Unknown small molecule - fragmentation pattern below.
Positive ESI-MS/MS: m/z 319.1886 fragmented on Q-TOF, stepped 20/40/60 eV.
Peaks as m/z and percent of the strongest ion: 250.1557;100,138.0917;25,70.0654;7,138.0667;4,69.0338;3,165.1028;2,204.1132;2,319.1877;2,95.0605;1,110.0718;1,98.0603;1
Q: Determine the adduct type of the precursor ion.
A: [M+H]+
Q: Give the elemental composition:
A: C15H22N6O2
Q: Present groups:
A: amide, pyrrolidine
Q: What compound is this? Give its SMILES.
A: CC(C)c1nc(C2CCCN2C(=O)CCCn2cncn2)no1
